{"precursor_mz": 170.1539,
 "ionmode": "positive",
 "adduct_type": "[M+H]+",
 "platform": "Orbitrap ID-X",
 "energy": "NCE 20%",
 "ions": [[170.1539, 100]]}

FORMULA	C10H19NO
